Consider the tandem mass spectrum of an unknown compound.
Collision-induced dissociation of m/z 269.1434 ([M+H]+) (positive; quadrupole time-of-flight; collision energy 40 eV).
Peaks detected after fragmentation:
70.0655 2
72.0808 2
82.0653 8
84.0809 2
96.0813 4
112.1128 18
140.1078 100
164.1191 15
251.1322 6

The [M+H]+ assignment implies a neutral mass of 269.1434 - 1.0073 = 268.1361 Da.
formula_candidates=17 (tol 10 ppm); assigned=C12H20N4OS; error=+1.3 ppm; rdbe=5
Diagnostic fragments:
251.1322 C12H19N4S+, loss of water (H2O)
140.1078 C8H14NO+, loss of C4H7N3S
112.1128 C7H14N+, loss of C5H7N3OS
96.0813 C6H10N+, loss of C6H11N3OS
82.0653 C5H8N+, loss of C7H13N3OS
Annotated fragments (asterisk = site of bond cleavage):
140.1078 *CC(C)N1CCCCC1=O
Record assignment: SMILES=n1sc(NCC(C)N2CCCCC2=O)nc1CC; formula=C12H20N4OS
